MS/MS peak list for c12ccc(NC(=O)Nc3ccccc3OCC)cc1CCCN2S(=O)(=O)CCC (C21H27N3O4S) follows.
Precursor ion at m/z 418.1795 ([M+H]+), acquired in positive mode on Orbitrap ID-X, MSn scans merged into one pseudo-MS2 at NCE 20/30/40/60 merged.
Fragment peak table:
strong (>30%): 138.0909 [C8H12NO+] 109.0521 [C6H7NO+] 110.0598 [C6H8NO+]
medium (5-30%): 65.0385 [C5H5+] 80.0493 [C5H6N+] 92.0493 [C6H6N+] 147.0914 [C9H11N2+] 418.1796 [C21H28N3O4S+]
weak (<5%): 93.0334 [C6H5O+] 81.0572 [C5H7N+] 108.0442 [C6H6NO+] 121.0646 [C8H9O+]
